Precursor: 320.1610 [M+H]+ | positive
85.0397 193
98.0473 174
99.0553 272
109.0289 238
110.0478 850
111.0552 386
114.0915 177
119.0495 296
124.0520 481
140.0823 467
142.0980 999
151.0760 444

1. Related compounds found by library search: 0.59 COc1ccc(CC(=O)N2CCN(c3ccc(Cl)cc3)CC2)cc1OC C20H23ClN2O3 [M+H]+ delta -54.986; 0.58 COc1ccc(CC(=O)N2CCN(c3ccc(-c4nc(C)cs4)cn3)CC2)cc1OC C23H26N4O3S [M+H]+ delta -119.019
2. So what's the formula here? C16H21N3O4
3. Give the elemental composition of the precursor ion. C16H22N3O4+
4. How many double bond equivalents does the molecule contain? 8
5. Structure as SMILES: COc1ccc(OC(C)C(=O)N2CCN3C(=O)NCC3C2)cc1
6. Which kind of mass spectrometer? Bruker timsTOF Pro 2
7. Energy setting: 40 eV
8. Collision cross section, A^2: 176.9
